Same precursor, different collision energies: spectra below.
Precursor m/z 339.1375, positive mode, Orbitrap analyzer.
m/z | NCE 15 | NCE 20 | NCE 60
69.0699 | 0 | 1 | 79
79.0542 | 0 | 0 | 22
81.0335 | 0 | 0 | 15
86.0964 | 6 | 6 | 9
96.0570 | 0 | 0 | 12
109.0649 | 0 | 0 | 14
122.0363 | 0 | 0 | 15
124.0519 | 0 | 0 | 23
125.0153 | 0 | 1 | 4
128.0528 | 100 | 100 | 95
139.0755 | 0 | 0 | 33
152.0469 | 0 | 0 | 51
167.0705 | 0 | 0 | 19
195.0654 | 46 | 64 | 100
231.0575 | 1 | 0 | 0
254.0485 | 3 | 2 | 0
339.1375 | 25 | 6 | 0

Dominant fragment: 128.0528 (C6H10NS+) at low energy, 195.0654 (C10H11O4+) at high energy.
1. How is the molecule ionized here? [M+H]+
2. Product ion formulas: 195.0654 C10H11O4+, 167.0705 C9H11O3+, 152.0469 C8H8O3+, 139.0755 C8H11O2+, 128.0528 C6H10NS+, 124.0519 C7H8O2+, 122.0363 C7H6O2+, 109.0649 C7H9O+
3. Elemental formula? C16H22N2O4S
4. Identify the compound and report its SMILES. COc1cc(C(=O)NC(=S)N2CCCCC2)cc(OC)c1OC
